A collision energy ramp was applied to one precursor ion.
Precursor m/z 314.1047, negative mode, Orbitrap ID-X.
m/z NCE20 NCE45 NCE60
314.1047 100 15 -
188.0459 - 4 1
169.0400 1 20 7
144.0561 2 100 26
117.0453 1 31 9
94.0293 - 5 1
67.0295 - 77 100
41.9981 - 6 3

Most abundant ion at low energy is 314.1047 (C18H12N5O-); at high energy it is 67.0295 (C3H3N2-).
Adduct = [M-H]-
Formula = C18H13N5O
Smiles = O=C(Nc1cccc2ncccc12)c1ccc(-n2cccn2)nc1
